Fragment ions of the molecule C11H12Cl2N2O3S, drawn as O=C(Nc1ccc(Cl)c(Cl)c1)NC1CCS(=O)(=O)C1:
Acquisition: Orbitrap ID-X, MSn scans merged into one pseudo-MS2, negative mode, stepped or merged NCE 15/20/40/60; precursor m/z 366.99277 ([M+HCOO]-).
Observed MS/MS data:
productMz: [41.99829, 63.96226, 123.99589, 159.97233, 202.97785, 320.98704]
relInt: [29, 6, 4, 100, 20, 71]
